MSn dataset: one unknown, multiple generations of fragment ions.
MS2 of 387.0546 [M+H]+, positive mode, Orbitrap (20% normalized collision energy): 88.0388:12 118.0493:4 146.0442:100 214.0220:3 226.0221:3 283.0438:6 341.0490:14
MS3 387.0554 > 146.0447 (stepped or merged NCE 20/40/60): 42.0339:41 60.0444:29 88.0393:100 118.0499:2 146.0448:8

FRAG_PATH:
C15H20BrN2O5+ -(C10H12BrNO)-> C5H8NO4+
Which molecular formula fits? C15H19BrN2O5. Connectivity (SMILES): Cc1cc(C)c(NC(=O)CN(CC(=O)O)CC(=O)O)c(C)c1Br. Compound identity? Mebrofenin.
